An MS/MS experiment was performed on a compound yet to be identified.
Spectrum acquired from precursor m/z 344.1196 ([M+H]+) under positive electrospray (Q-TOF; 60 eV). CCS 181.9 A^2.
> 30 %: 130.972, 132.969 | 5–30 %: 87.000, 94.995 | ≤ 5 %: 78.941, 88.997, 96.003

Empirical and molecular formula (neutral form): C15H22ClN3O2S. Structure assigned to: N-[2-({1-[(5-chlorothiophen-2-yl)methyl]piperidin-4-yl}formamido)ethyl]acetamide. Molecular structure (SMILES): CC(=O)NCCNC(=O)C1CCN(Cc2ccc(Cl)s2)CC1.
